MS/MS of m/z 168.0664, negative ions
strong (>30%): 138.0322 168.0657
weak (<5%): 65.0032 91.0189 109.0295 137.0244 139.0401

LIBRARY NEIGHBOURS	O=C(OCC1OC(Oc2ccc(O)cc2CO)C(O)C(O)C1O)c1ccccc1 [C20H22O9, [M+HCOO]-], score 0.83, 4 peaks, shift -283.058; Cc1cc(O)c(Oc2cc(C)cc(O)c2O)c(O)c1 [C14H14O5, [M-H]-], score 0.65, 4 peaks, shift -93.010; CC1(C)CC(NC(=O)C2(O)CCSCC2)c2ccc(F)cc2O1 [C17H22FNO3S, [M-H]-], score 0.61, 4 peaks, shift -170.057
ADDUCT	[M-H]-
NEUTRAL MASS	169.0739
CANDIDATE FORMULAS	C6H13F2NS (0.0 ppm), C8H11NO3 (-1.3 ppm)
FORMULA	C8H11NO3
FRAGMENTS	139.0401 C7H7O3-; 138.0322 C7H6O3-; 109.0295 C6H5O2-
CLASS	Phenols
NP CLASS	Alkaloids; Tyrosine alkaloids
GROUPS	phenol, primary amine, benzene ring
SMILES	NCCc1cc(O)c(O)c(O)c1
NAME	5-Hydroxydopamine
INSTRUMENT	Orbitrap ID-X, MSn scans merged into one pseudo-MS2
COLLISION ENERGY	NCE 20/40/45/60 merged
